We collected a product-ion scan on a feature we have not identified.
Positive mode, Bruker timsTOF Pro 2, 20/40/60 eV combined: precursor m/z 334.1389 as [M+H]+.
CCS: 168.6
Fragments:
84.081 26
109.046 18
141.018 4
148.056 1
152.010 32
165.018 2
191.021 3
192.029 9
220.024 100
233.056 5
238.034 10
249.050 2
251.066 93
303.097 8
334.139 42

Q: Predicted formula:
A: C17H20FN3OS
Q: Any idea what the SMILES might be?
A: CNC1CCN(C(=O)c2csc(Cc3ccccc3F)n2)CC1
